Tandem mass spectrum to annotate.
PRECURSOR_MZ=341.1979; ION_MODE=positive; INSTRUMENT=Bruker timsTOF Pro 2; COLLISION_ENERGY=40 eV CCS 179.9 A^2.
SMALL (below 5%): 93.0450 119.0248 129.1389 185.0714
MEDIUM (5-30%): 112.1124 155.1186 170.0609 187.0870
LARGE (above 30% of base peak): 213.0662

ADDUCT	[M+H]+
FORMULA	C19H24N4O2
GROUPS	tertiary amine; urea; benzene ring; pyridine
SMILES	CN(C)C1CC(CNC(=O)Nc2cccc(Oc3ccccc3)n2)C1
